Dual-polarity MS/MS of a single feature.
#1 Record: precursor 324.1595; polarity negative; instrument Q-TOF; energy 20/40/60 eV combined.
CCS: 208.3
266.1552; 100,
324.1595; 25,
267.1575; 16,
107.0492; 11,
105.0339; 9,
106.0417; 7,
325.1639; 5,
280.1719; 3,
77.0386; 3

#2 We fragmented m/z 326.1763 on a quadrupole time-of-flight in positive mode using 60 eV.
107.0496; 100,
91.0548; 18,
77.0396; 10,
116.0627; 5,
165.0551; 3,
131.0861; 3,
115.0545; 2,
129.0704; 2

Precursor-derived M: 325.1668 from 324.1595 as [M-H]-, 325.1690 from 326.1763 as [M+H]+.
formula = C20H23NO3
fragments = from the [M+H]+ precursor, 116.0627 C9H8+; 107.0496 C7H7O+; 91.0548 C7H7+; 77.0396 C6H5+
smiles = CN(Cc1ccc(OCC(=O)O)cc1)CC1CC1c1ccccc1
